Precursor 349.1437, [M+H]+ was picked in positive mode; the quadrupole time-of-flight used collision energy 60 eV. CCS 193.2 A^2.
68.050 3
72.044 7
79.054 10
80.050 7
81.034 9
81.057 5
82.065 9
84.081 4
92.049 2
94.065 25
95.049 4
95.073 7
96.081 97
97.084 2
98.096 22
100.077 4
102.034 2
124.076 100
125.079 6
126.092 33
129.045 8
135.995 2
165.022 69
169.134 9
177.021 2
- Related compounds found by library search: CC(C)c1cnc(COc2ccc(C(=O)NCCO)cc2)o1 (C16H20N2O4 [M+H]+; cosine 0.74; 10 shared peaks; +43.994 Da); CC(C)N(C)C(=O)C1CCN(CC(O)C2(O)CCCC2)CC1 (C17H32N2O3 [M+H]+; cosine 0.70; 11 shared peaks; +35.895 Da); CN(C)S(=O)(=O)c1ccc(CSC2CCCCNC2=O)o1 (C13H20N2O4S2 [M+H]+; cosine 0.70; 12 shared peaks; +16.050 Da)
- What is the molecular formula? C17H21ClN4O2
- Top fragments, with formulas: 169.134 C9H17N2O+, 165.022 C8H6ClN2+, 126.092 C7H12NO+, 124.076 C7H10NO+, 98.096 C6H12N+, 96.081 C6H10N+, 94.065 C6H8N+, 79.054 C6H7+
- Any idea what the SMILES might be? CN(C)C(=O)C1CCCN(CC(=O)Nc2ccc(C#N)c(Cl)c2)C1
